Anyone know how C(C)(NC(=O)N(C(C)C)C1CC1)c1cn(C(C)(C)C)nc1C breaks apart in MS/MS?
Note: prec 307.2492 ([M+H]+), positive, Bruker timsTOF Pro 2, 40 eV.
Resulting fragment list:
83.061 133 C4H7N2+
84.045 94 C4H6NO+
100.113 90 C6H14N+
101.071 21 C4H9N2O+
109.077 999 C6H9N2+
126.092 73 C7H12NO+
152.083 812 C7H10N3O+
Ion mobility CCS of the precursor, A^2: 180.4
